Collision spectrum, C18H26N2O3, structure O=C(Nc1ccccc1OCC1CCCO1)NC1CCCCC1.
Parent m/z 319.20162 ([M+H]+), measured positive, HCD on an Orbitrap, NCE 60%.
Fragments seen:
43.01765:61[C2H3O+] 55.05394:16[C4H7+] 57.03322:6[C3H5O+] 57.06958:60[C4H9+] 67.05386:87[C5H7+] 83.08519:12[C6H11+] 85.06445:100[C5H9O+] 108.04409:13[C6H6NO+] 110.05973:15[C6H8NO+] 134.05983:27[C8H8NO+] 176.10710:24[C11H14NO+]
